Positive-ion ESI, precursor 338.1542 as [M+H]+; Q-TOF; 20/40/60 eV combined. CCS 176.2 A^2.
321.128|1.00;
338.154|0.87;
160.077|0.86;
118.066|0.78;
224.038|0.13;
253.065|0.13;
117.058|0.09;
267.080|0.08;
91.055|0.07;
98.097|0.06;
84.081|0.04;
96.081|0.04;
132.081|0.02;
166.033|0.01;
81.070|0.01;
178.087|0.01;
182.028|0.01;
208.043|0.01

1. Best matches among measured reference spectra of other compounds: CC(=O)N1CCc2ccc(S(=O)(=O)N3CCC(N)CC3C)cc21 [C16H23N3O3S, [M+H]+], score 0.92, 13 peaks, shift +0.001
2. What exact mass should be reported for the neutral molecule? 337.1460
3. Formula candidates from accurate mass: C16H20F5NO (+1.2 ppm), C16H23N3O3S (+2.7 ppm), C9H17F6N7 (+5.8 ppm), C9H23F3N5O3P (-6.3 ppm); 47 CHNOPSFCl formulas within 10 ppm
4. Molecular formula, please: C16H23N3O3S
5. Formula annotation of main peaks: 321.128 C16H21N2O3S+; 267.080 C12H15N2O3S+; 253.065 C11H13N2O3S+; 224.038 C10H10NO3S+; 160.077 C10H10NO+; 118.066 C8H8N+; 117.058 C8H7N+; 91.055 C7H7+
6. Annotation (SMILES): N1(S(=O)(=O)c2ccc3c(c2)N(C(C)=O)CC3)CCCCC1CN
7. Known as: 1-(6-{[2-(aminomethyl)piperidin-1-yl]sulfonyl}-2,3-dihydro-1H-indol-1-yl)ethan-1-one
